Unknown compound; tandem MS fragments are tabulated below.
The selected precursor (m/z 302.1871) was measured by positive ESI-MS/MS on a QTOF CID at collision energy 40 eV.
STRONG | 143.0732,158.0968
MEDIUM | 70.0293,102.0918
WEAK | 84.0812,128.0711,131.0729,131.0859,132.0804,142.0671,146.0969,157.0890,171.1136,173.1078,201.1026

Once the [M+H]+ adduct is accounted for, M = 302.1871 - 1.0073 = 301.1798 Da.
Mass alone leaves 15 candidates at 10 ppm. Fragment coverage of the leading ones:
C14H24FN3O3 -1.1 ppm, 16%
C8H25FN7O2P +2.3 ppm, 71%
C17H23N3O2 +2.6 ppm, 99%
C10H20FN9O +7.8 ppm, 96%
C12H21F2N7 -9.4 ppm, 27%
No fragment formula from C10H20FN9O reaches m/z 171.1136, yet C17H23N3O2 explains it as C8H15N2O2+.
The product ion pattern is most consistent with C17H23N3O2 (mass error +2.6 ppm, RDBE 8).
Assigned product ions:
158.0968 C11H12N+, loss of C6H12N2O2
143.0732 C10H9N+, loss of C7H15N2O2
128.0711 C6H10NO2+, loss of C11H14N2
102.0918 C5H12NO+, loss of C12H12N2O
70.0293 C3H4NO+, loss of C14H20N2O
Suggested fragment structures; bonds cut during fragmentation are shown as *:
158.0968 *CCc1c[nH]c2cccc(C)c12
143.0732 *Cc1c[nH]c2cccc(C)c12
128.0711 *C(=O)N1CCOC(C)C1
102.0918 *N1CCOC(C)C1
The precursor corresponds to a C17H23N3O2 species with structure Cc1cccc2[nH]cc(CCNC(=O)N3CCOC(C)C3)c12.
